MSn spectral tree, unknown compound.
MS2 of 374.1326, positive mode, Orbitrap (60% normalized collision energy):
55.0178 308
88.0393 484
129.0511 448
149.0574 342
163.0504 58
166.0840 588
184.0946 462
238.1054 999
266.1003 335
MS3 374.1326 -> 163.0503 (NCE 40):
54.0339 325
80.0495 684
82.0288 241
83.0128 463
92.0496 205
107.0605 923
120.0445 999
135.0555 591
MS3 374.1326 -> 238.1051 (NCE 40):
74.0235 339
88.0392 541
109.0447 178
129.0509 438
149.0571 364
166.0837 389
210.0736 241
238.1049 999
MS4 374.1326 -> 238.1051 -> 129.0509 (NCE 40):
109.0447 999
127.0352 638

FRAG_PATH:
C16H19F3N3O4+ -(C8H12F3NO2)-> C8H7N2O2+
C16H19F3N3O4+ -(C6H4N2O2)-> C10H15F3NO2+ -(C3H8FNO2)-> C7H7F2+
What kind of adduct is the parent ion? [M+H]+. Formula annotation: C16H18F3N3O4. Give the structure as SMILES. O=C(CCc1nc(-c2ccoc2)no1)N1CCCC(O)(C(F)(F)F)CC1.
